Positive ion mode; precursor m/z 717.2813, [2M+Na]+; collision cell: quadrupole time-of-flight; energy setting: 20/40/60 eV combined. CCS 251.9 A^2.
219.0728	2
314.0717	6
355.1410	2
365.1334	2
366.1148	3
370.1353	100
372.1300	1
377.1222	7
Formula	C15H20F3N3O3
Rdbe	6
Smiles	FC(F)(F)CN1CCC(N(C)C(=O)c2cc(C(C)CC)no2)C1=O
